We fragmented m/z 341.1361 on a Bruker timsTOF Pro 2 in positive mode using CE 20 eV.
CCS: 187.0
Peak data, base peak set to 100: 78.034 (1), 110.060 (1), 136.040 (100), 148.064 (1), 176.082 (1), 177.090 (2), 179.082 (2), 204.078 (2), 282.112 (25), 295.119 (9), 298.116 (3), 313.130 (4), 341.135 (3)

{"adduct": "[M+H]+", "formula": "C16H16N6O3", "smiles": "c1(OC)ccc(NC(=O)c2cccnc2OC)cc1-n1nnnc1C", "name": "2-methoxy-N-[4-methoxy-3-(5-methyl-1H-1,2,3,4-tetrazol-1-yl)phenyl]pyridine-3-carboxamide"}
